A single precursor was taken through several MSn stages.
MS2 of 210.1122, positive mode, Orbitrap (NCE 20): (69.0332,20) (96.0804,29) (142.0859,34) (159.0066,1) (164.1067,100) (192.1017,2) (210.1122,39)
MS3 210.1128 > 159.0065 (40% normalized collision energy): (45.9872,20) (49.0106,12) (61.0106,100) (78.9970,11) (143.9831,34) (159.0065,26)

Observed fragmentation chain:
C11H16NO3+ -(C2H13N)-> C9H3O3+
Question: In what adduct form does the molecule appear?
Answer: [M+H]+
Question: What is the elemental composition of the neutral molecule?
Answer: C11H15NO3
Question: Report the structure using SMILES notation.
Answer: O=C(O)C1C2CCC(C2)N1C(=O)C1CC1
